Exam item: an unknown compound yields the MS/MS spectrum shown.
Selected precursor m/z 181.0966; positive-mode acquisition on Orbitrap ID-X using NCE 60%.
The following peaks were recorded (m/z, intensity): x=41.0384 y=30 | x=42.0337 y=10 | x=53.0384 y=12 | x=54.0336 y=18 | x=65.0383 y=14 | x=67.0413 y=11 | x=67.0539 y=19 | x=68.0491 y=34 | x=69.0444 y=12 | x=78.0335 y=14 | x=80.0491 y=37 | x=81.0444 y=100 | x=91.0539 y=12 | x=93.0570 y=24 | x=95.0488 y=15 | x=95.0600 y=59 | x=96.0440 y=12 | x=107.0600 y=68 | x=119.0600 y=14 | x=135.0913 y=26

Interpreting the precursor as [M+H]+ gives M = 181.0966 - 1.0073, i.e. 180.0893 Da.
Formula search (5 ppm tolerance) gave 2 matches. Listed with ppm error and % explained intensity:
C4H13ClN6 +1.7 ppm, 7%
C9H12N2O2 -3.1 ppm, 100%
Annotation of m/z 107.0600 as C6H7N2+ requires C9H12N2O2; C4H13ClN6 cannot supply it.
Best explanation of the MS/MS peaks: C9H12N2O2 (-3.1 ppm, RDBE 5).
Fragment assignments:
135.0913 C8H11N2+, loss of formic acid (or H2O + CO) (CH2O2)
119.0600 C7H7N2+, loss of C2H6O2
107.0600 C6H7N2+, loss of C3H6O2
95.0600 C5H7N2+, loss of C4H6O2
93.0570 C6H7N+, loss of C3H6NO2
81.0444 C4H5N2+, loss of C5H8O2
80.0491 C5H6N+, loss of C4H7NO2
78.0335 C5H4N+, loss of C4H9NO2
41.0384 C3H5+, loss of C6H8N2O2
Annotated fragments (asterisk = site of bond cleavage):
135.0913 *C(C)n1ccc(C2CC2)n1
119.0600 *C(*)n1ccc(C2CC2)n1
107.0600 *n1ccc(C2CC2)n1
95.0600 *c1ccn(C(*)C)n1
The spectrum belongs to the C9H12N2O2 compound CC(C(=O)O)n1ccc(C2CC2)n1.
